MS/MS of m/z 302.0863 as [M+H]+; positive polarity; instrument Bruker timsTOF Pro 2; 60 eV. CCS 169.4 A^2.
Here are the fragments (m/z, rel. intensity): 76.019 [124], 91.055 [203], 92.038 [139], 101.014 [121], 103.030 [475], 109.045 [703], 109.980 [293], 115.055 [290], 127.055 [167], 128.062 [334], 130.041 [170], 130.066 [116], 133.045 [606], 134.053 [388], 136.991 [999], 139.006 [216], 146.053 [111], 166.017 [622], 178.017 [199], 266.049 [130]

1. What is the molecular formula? C16H13ClFN3
2. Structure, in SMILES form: Cc1cc(F)cc2c1CN(c1ncc(C#N)cc1Cl)CC2
